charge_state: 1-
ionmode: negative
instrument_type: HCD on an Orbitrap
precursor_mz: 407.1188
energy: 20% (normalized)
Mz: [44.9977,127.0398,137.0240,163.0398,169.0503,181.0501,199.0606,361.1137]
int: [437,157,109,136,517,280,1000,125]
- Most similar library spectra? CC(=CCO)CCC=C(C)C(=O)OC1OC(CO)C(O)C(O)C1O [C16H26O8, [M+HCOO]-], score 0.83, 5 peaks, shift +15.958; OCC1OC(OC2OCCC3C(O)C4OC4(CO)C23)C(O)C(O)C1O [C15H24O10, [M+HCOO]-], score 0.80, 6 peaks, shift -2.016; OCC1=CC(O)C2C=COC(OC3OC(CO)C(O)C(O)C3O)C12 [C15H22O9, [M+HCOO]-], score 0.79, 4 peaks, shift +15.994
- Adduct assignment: [M+HCOO]-
- Candidate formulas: C14H23ClF4N2S (-0.2 ppm), C12H20ClFN8S (+0.5 ppm), C15H22O10 (-1.9 ppm), C10H24FN4O5PS (+4.7 ppm); 53 CHNOPSFCl formulas within 5 ppm
- Formula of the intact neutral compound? C15H22O10
- Interpreted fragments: 361.1137 C15H21O10-; 199.0606 C9H11O5-; 181.0501 C9H9O4-; 169.0503 C8H9O4-; 163.0398 C9H7O3-; 137.0240 C7H5O3-; 127.0398 C6H7O3-; 44.9977 CHO2-
- Observed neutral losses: CH2O2 (formic acid from the adduct) to 361.1137
- Chemical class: Organic oxygen compounds > Organooxygen compounds > Carbohydrates and carbohydrate conjugates
- Exam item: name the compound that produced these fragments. Catalpol
- Predicted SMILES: OCC1OC(OC2OC=CC3C(O)C4OC4(CO)C23)C(O)C(O)C1O
